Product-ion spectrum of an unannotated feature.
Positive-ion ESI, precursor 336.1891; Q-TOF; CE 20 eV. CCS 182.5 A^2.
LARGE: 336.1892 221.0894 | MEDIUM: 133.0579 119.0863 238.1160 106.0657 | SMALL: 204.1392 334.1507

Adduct [M+H]+ -> M = 336.1891 - 1.0073 = 335.1818 Da
Formula: C18H23F2N3O, +2.7 ppm, RDBE 8 (one of 25 candidates at 10 ppm).
Main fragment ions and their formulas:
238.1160 C12H14F2N3+, loss of C6H10O
221.0894 C12H11F2N2+, loss of C6H13NO
133.0579 C5H7F2N2+, loss of C13H17NO
Q: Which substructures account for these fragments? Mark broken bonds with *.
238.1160 *NC(Cc1nccn1C(F)F)c1ccccc1
221.0894 *C(Cc1nccn1C(F)F)c1ccccc1
133.0579 *Cc1nccn1C(F)F
Spectrum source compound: c1cn(C(F)F)c(CC(NC(=O)CC(C)(C)C)c2ccccc2)n1, C18H23F2N3O.
